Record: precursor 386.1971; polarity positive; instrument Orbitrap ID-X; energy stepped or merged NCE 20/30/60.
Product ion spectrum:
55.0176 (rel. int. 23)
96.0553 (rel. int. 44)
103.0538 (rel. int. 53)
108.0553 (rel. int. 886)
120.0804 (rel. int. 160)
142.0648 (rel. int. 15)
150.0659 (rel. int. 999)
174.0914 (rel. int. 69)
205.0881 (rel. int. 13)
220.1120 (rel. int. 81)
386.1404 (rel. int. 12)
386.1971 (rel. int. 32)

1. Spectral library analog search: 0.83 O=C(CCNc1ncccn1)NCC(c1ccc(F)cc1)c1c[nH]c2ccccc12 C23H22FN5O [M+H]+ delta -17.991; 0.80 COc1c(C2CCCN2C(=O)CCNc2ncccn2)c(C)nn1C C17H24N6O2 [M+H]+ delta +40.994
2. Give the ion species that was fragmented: [M+H]+
3. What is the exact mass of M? 385.1903
4. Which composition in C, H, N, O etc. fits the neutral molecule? C23H23N5O
5. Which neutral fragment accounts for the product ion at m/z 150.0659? C16H16N2
6. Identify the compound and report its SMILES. O=C(CCNc1ncccn1)NCC(c1ccccc1)c1c[nH]c2ccccc12
